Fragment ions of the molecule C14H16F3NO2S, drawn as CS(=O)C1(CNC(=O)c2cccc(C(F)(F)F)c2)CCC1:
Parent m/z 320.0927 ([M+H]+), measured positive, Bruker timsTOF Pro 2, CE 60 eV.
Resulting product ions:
95.030 4
145.026 100 C7H4F3+
173.025 22
